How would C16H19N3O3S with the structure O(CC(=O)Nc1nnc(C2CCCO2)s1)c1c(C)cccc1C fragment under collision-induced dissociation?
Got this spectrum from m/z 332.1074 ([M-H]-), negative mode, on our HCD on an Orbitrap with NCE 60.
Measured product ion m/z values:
mz: 41.014,41.998,57.975,68.001,82.017,121.065,145.076,203.082
height: 0.031,0.085,0.090,0.052,0.139,1.000,0.261,0.301
